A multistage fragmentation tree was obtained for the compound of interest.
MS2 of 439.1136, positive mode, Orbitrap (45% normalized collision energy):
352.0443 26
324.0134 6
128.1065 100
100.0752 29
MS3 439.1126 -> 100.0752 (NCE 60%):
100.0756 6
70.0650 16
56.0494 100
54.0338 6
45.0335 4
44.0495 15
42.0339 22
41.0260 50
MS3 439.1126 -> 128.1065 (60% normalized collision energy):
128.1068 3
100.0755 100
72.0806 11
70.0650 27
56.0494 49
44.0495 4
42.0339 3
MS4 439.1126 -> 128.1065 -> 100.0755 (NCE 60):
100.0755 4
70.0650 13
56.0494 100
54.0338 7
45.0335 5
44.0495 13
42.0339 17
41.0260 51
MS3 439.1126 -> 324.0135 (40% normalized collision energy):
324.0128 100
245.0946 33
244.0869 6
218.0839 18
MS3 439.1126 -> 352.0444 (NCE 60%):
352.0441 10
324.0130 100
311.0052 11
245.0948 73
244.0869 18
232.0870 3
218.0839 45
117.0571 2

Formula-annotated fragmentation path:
C22H24BrN4O+ -(C17H14BrN3)-> C5H10NO+
C22H24BrN4O+ -(C15H10BrN3)-> C7H14NO+ -(C2H4)-> C5H10NO+
C22H24BrN4O+ -(C6H13NO)-> C16H11BrN3+
C22H24BrN4O+ -(C4H9NO)-> C18H15BrN3+
1. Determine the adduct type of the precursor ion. [M+H]+
2. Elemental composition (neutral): C22H23BrN4O
3. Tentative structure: Brc1ccc(-c2cn3c4ccccc4nc3n2CCCN2CCOCC2)cc1
4. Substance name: 2-(4-bromophenyl)-1-[3-(4-morpholinyl)propyl]-1H-imidazo[1,2-a]benzimidazole
